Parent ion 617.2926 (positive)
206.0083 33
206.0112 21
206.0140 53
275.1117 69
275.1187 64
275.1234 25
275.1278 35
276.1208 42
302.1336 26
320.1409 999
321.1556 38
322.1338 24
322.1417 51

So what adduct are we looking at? [2M+Na]+. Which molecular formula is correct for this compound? C14H23N3O2S. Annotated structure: CCC(NC(=O)c1csc(C(C)C)n1)(C(N)=O)C(C)C. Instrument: Bruker timsTOF Pro 2. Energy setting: 60 eV. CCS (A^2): 254.4.
